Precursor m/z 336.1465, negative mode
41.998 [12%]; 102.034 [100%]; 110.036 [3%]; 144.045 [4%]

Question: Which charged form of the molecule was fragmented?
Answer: [M-H]-
Question: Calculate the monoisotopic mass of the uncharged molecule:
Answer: 337.1539
Question: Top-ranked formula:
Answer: C18H19N5O2
Question: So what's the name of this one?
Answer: 4-CYANO-N-[1-(3-ETHOXYPYRAZIN-2-YL)PYRROLIDIN-3-YL]BENZAMIDE
Question: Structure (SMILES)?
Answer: CCOc1nccnc1N1CCC(NC(=O)c2ccc(C#N)cc2)C1
Question: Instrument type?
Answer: Orbitrap ID-X
Question: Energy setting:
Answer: NCE 60%
